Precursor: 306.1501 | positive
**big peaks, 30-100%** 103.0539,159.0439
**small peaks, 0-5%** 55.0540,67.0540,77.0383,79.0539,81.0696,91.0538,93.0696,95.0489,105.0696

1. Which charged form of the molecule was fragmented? [M+H]+
2. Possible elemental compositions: C17H20FNO3 (+0.3 ppm), C13H19N7S (+1.8 ppm), C10H20FN7OS (-1.9 ppm); 15 CHNOPSFCl formulas within 5 ppm
3. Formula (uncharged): C17H20FNO3
4. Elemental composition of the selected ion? C17H21FNO3+
5. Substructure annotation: amide, benzene ring, furan
6. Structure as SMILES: Cc1cccc2oc(C(=O)NCC3(CF)CCOCC3)cc12
7. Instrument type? Orbitrap ID-X
8. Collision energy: NCE 60
